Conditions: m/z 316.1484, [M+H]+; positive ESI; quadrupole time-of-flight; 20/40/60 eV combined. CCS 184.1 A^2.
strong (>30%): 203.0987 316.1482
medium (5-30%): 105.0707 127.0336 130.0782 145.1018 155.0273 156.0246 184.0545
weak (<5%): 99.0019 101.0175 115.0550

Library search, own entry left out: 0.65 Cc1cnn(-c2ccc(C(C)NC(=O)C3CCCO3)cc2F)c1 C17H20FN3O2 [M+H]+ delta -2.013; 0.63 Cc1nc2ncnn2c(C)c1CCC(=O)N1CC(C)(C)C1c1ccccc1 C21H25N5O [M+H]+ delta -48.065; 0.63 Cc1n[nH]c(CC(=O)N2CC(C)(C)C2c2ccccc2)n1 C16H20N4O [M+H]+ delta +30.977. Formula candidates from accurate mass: C17H21N3OS (+1.9 ppm), C12H16F3N7 (-2.6 ppm), C14H19F6N (-3.3 ppm), C9H20ClF2N7O (+8.0 ppm); 35 CHNOPSFCl formulas within 10 ppm. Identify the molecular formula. C17H21N3OS. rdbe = 9. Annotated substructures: amide; benzene ring; thiazole. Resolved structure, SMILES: CCNc1ncc(C(=O)N2CC(Cc3ccccc3C)C2)s1.
